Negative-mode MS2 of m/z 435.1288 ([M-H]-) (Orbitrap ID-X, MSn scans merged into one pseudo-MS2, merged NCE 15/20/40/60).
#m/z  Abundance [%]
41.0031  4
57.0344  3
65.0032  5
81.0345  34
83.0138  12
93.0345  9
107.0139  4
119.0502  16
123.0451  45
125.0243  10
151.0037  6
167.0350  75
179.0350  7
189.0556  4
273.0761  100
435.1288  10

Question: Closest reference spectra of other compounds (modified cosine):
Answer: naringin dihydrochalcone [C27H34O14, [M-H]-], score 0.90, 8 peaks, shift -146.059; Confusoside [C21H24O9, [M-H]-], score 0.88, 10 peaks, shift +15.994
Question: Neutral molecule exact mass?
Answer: 436.1369
Question: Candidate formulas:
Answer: C11H30ClN8O2PS2 (+0.3 ppm), C17H28F4O4S2 (-1.0 ppm), C21H24O10 (-2.0 ppm); 132 CHNOPSFCl formulas within 5 ppm
Question: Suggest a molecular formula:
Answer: C21H24O10
Question: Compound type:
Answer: Phenylpropanoids and polyketides > Flavonoids > Flavonoid glycosides
Question: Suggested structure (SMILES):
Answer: O=C(CCc1ccc(O)cc1)c1c(O)cc(O)cc1OC1OC(CO)C(O)C(O)C1O
Question: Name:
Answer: Phlorizin
Question: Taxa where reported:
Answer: Malus pumila, Malus domestica, Punica granatum and others
